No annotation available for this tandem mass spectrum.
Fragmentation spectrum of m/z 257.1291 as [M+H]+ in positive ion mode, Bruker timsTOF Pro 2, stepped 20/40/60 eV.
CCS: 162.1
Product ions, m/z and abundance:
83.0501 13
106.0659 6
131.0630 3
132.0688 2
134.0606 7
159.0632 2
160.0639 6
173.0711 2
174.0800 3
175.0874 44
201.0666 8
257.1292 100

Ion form [M+H]+; neutral M computed as 257.1291 - 1.0073 = 256.1218.
18 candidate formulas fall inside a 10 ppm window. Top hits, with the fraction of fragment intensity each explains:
C6H18FN6O2P +2.1 ppm, 95%
C15H16N2O2 +2.5 ppm, 95%
C10H17ClN6 +5.9 ppm, 82%
C8H13FN8O +8.5 ppm, 87%
Equal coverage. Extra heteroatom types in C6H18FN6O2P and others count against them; C15H16N2O2 stands (+2.5 ppm, RDBE 9).
Interpretation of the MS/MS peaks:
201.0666 C11H9N2O2+, loss of C4H8
175.0874 C10H11N2O+, loss of C5H6O
174.0800 C10H10N2O+, loss of C5H7O
160.0639 C9H8N2O+, loss of C6H9O
83.0501 C5H7O+, loss of C10H10N2O
Which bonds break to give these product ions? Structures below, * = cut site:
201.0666 *C(=O)Nc1cccc2c(=O)n(C)ccc12
175.0874 *Nc1cccc2c(=O)n(C)ccc12
174.0800 *Nc1cccc2c(=O)n(C)ccc12
160.0639 *Nc1cccc2c(=O)n(*)ccc12
The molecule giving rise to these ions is c1ccc(NC(=O)C2CC2C)c2ccn(C)c(=O)c12 (C15H16N2O2).
